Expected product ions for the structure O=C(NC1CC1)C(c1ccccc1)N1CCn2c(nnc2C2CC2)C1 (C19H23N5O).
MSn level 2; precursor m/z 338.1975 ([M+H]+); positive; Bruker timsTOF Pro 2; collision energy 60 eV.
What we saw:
Strong (30-100%) | 91.055 [C7H7+]	103.055 [C8H7+]	104.062 [C8H8+]	122.072 [C6H8N3+]	128.063 [C10H8+]	129.070 [C10H9+]	130.067 [C9H8N+]	136.088 [C7H10N3+]	149.083 [C7H9N4+]	163.099 [C8H11N4+]	164.106
Medium (5-30%) | 68.050 [C4H6N+]	109.064	127.055 [C10H7+]	146.097 [C10H12N+]	165.113 [C8H13N4+]
CCS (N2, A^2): 181.9
